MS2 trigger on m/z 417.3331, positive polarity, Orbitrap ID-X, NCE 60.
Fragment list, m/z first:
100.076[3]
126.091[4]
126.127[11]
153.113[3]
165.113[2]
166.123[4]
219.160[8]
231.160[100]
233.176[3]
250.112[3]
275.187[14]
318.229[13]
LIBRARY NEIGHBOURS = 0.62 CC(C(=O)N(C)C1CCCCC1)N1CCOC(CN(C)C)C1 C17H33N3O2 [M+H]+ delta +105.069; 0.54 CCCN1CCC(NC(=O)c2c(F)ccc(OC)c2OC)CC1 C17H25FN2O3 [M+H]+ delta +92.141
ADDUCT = [M+H]+
NEUTRAL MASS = 416.3264
CANDIDATE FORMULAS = C23H48N2S2 (-0.2 ppm), C28H42F2 (+0.9 ppm), C23H40N6O (-1.3 ppm), C25H49ClS (+3.5 ppm), C20H41FN6O2 (-4.0 ppm); 8 CHNOPSFCl formulas within 5 ppm
FORMULA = C23H40N6O
SMILES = CCCNc1cc(N2CCCC(CCC(=O)NCCN3CCCCCC3)C2)ncn1
NAME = N-[2-(AZEPAN-1-YL)ETHYL]-3-{1-[6-(PROPYLAMINO)PYRIMIDIN-4-YL]PIPERIDIN-3-YL}PROPANAMIDE
